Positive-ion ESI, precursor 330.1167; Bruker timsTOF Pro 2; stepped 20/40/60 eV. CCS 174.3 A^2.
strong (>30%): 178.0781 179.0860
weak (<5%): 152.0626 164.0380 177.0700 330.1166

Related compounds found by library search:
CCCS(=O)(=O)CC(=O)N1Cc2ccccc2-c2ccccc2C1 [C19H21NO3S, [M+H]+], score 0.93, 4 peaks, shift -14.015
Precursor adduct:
[M+H]+
If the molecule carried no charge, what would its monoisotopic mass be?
329.1086
Based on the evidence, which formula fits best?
C18H19NO3S
Q: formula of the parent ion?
C18H20NO3S+
Key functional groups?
amide, sulfone, benzene ring
Any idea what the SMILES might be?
CC(C(=O)N1Cc2ccccc2-c2ccccc2C1)S(C)(=O)=O
Identified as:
1-{9-azatricyclo[9.4.0.0,2,7]pentadeca-1(15),2,4,6,11,13-hexaen-9-yl}-2-methanesulfonylpropan-1-one
